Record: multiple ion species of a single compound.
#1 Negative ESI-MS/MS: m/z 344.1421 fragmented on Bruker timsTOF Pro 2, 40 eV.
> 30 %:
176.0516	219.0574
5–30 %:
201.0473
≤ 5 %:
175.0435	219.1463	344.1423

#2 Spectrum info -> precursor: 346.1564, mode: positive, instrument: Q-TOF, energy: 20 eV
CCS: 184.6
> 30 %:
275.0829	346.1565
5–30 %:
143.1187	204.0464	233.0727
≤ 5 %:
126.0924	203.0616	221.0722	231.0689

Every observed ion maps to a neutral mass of 345.1494 from 344.1421 as [M-H]-; 345.1491 from 346.1564 as [M+H]+.
Q: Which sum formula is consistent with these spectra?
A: C18H20FN3O3
Q: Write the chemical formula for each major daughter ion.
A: from the [M-H]- precursor, 219.0574 C11H8FN2O2-; 201.0473 C11H6FN2O-; 176.0516 C10H7FNO-
Q: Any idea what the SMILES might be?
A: [nH]1cc(C(=O)NCCC(=O)N2CCCC2)c(=O)c2cc(F)cc(C)c12
